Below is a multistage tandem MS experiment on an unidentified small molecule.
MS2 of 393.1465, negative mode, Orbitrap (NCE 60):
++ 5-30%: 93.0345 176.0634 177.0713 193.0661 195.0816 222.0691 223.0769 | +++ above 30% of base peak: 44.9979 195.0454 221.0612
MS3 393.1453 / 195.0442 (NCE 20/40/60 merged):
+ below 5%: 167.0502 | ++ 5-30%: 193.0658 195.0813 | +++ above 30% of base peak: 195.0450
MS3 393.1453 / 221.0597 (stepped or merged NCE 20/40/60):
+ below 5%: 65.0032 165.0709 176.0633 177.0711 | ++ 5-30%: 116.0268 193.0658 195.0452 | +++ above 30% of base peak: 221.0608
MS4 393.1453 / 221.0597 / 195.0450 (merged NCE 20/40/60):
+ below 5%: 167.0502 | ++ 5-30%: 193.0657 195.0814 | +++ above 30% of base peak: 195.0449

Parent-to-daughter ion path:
C22H21N2O5-, minus C7H12N2O3 gives C15H9O2-, minus C2H2 gives C13H7O2-
Adduct	[M-H]-
Formula	C22H22N2O5
Smiles	CN(C)CCN1C(=O)C(=O)C(=C(O)c2ccccc2)C1c1ccc2c(c1)OCO2
